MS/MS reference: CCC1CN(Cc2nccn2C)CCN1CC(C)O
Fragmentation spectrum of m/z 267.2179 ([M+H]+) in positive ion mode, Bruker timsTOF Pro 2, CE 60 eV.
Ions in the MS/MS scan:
Strong, > 30 %: m/z 111.093 95.061
Medium, 5–30 %: m/z 82.065 83.061 70.066 97.076 83.073 98.097 100.077 84.081
Weak, ≤ 5 %: m/z 156.128 72.081
Collision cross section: 158.9
